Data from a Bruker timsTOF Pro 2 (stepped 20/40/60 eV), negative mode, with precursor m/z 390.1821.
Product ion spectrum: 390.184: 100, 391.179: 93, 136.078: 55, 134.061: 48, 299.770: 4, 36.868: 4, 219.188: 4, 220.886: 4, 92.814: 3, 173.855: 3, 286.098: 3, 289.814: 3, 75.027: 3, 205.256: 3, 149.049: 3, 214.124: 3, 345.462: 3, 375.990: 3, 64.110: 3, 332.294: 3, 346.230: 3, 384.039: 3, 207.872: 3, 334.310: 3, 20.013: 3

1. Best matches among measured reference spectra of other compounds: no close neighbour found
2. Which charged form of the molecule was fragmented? [M-H]-
3. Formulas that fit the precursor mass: C23H25N3O3 (-0.6 ppm), C17H30ClF4NO2 (-1.9 ppm), C15H32ClF2N3O2S (+5.6 ppm), C18H25N5O5 (+9.7 ppm), C12H31ClFN7O2S (-9.9 ppm); 81 CHNOPSFCl formulas within 10 ppm
4. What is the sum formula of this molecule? C23H25N3O3
5. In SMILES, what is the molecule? c1cc(NC(=O)C2CCOC2c2ccnn2-c2ccccc2C)c(C)c(O)c1C
6. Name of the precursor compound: (2S,3S)-N-(3-hydroxy-2,4-dimethylphenyl)-2-[1-(2-methylphenyl)-1H-pyrazol-5-yl]oxolane-3-carboxamide
